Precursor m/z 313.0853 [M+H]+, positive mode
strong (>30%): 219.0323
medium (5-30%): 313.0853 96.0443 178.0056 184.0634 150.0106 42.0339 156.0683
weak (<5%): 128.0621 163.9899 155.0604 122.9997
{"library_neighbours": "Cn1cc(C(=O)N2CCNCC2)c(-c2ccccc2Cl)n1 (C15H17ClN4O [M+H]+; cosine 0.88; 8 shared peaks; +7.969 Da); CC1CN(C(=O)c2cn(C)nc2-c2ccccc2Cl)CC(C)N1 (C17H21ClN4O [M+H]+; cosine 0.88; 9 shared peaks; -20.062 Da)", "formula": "C16H13ClN4O", "precursor_ion": "C16H14ClN4O+", "fragments": "219.0323 C11H8ClN2O+; 156.0683 C10H8N2+; 155.0604 C10H7N2+", "smiles": "Cn1cc(C(=O)Nc2ccncc2)c(-c2ccccc2Cl)n1", "instrument": "Orbitrap ID-X", "collision_energy": "stepped or merged NCE 20/30/60"}
